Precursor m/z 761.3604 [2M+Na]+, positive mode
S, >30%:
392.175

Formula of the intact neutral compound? C21H24FN3O2
RDBE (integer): 11
MS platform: Bruker timsTOF Pro 2
Energy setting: stepped 20/40/60 eV
CCS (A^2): 263.5
